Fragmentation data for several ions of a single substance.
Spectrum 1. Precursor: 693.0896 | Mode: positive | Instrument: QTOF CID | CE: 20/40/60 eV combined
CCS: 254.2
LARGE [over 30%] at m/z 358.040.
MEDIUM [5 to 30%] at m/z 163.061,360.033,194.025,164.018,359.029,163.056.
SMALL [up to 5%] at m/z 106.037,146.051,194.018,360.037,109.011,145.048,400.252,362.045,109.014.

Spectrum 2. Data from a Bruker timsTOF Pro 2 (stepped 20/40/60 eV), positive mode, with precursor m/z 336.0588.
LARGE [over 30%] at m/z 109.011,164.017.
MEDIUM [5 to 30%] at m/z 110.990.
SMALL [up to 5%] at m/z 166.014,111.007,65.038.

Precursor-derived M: 335.0502 from 693.0896 as [2M+Na]+; 335.0515 from 336.0588 as [M+H]+.
1. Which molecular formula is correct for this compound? C13H13N5O2S2
2. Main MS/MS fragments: from the [2M+Na]+ precursor, 358.040 C13H13N5NaO2S2+, 106.037 C3H5N3Na+
3. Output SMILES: Cc1nnc(SCc2ncc(-c3cccs3)o2)n1CC(N)=O
